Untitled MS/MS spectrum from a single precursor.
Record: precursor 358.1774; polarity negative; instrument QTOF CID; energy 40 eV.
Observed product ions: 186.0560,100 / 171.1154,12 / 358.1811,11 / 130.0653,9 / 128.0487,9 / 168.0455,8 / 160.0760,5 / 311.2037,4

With [M-H]- as the ion type, we get M = 358.1774 + 1.0073 = 359.1847.
49 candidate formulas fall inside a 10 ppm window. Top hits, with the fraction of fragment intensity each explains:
C10H27FN7O4P +0.2 ppm, 91%
C19H25N3O4 +0.5 ppm, 97%
C17H30FN3S2 -5.1 ppm, 80%
C17H22FN7O -6.4 ppm, 89%
C19H25F4NO -7.1 ppm, 84%
C19H25N3O4 is favoured by the fragmentation data (+0.5 ppm; RDBE 9).
Identify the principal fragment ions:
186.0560 C11H8NO2-, loss of C8H16N2O2
171.1154 C8H15N2O2-, loss of C11H9NO2
168.0455 C11H6NO-, loss of C8H18N2O3
130.0653 C9H8N-, loss of C10H16N2O4
128.0487 C9H6N-, loss of C10H18N2O4
ID: CC(CC(=O)O)N1CCN(C(=O)CN2C(=O)CCc3ccccc32)CC1  FORMULA: C19H25N3O4
